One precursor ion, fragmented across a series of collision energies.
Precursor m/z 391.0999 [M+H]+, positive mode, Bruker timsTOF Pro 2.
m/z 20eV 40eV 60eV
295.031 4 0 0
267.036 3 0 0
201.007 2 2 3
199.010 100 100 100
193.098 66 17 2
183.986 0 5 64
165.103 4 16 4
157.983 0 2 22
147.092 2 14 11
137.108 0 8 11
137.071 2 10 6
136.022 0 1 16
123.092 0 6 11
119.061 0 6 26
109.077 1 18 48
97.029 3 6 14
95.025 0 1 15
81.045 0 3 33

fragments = 199.010 C8H8ClN2S+, 193.098 C10H13N2O2+, 183.986 C10H2NOS+, 165.103 C9H13N2O+, 147.092 C9H11N2+, 137.108 C8H13N2+, 137.071 C7H9N2O+, 136.022 C7H6NS+
formula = C18H19ClN4O2S
smiles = CCn1cc(C2OCCC2C(=O)N(C)c2nc3c(Cl)cccc3s2)cn1
